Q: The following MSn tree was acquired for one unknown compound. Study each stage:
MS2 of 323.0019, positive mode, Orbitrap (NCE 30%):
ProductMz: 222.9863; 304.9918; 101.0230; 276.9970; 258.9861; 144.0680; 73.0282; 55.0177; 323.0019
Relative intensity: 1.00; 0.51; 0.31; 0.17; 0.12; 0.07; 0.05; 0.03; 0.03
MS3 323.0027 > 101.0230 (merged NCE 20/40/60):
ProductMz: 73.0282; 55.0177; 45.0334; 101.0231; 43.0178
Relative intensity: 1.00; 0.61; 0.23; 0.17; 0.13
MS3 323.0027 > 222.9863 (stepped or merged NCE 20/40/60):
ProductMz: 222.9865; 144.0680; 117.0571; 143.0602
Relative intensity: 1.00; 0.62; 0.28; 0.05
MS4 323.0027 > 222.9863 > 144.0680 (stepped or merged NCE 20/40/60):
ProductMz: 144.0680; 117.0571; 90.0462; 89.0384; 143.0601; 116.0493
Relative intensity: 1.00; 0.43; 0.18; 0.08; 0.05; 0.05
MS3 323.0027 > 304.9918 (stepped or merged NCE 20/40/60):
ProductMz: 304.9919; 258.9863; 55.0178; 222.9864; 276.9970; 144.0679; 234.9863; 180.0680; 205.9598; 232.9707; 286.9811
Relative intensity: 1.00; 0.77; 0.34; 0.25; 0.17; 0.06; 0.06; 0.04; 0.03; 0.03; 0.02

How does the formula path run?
C13H12BrN2O3+ -(C9H7BrN2)-> C4H5O3+
C13H12BrN2O3+ -(C4H4O3)-> C9H8BrN2+ -(Br)-> C9H8N2+
C13H12BrN2O3+ -(H2O)-> C13H10BrN2O2+
Adduct: [M+H]+
Formula: C13H11BrN2O3
Smiles: O=C(O)CCC(=O)Nc1ccc(Br)c2cccnc12
